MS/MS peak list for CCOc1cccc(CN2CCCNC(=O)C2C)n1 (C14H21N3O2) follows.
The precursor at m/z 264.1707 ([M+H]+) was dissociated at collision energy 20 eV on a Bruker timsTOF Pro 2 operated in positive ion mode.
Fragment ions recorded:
Tall: 153.103 [C8H13N2O+]	165.103 [C9H13N2O+]	179.118 [C10H15N2O+]	236.176 [C13H22N3O+] | Medium: 84.081 [C5H10N+]	136.076 [C8H10NO+]	193.134 [C11H17N2O+]	264.171 [C14H22N3O2+]
